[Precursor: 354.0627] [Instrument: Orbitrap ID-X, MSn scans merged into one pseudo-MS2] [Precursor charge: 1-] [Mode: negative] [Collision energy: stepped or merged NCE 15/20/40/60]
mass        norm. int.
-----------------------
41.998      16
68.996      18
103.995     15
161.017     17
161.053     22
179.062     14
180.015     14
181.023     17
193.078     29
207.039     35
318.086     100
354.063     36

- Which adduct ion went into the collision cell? [M+Cl]-
- Top-ranked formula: C13H13F4N3O2
- Main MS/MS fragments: 318.086 C13H12F4N3O2-, 207.039 C7H6F3N2O2-, 193.078 C10H10FN2O-, 181.023 C5H4F3N2O2-, 161.053 C6H7F2N2O-, 161.017 C5H3F2N2O2-, 68.996 CF3-, 41.998 CNO-
- Detected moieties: amide, urea, benzene ring, trifluoromethyl, aryl fluoride
- Tentative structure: O=C(CN1CCN(c2ccc(F)cc2)C1=O)NCC(F)(F)F
